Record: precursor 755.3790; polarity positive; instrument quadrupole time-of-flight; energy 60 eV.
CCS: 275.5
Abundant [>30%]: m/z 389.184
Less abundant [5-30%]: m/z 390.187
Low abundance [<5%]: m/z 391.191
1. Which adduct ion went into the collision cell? [2M+Na]+
2. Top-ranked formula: C22H26N2O3
3. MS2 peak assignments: 389.184 C22H26N2NaO3+
